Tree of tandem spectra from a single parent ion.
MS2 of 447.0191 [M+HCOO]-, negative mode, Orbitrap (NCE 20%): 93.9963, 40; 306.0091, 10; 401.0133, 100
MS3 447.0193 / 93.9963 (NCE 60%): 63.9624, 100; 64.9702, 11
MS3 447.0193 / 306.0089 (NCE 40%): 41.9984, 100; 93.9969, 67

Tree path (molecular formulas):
C17H17Cl2N2O6S-, minus C16H13Cl2NO4 gives CH4NO2S-
C17H17Cl2N2O6S-, minus C2H7NO4S gives C15H10Cl2NO2-
Formula: C16H16Cl2N2O4S
Smiles: Clc1cc(Cl)cc2c1CCN(C(=O)c1cc(S(=O)(=O)NC)oc1C)C2
Name: 4-(5,7-dichloro-1,2,3,4-tetrahydroisoquinoline-2-carbonyl)-N,5-dimethylfuran-2-sulfonamide
